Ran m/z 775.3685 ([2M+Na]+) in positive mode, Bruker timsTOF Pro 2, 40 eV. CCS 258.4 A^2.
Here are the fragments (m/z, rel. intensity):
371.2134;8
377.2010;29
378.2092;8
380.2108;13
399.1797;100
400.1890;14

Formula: C22H24N4O2
RDBE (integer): 13
